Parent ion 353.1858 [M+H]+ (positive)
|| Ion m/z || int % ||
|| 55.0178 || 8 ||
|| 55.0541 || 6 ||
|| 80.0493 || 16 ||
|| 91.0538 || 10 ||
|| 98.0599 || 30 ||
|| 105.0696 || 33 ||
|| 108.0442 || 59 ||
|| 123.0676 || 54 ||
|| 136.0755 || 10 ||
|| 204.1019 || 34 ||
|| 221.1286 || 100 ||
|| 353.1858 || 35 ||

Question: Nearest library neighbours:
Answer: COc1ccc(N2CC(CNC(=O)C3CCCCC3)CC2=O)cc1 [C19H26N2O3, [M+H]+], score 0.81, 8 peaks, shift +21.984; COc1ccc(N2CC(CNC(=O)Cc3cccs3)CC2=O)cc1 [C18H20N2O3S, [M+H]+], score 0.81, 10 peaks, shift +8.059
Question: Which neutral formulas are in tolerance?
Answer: C19H26F2N2S (+0.1 ppm), C21H24N2O3 (-0.5 ppm), C17H28F3O2P (+1.8 ppm); 21 CHNOPSFCl formulas within 5 ppm
Question: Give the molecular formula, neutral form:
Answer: C21H24N2O3
Question: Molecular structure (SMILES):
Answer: COc1ccc(N2CC(CNC(=O)CCc3ccccc3)CC2=O)cc1
Question: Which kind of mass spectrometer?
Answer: Orbitrap ID-X, MSn scans merged into one pseudo-MS2
Question: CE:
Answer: stepped or merged NCE 20/30/40/60
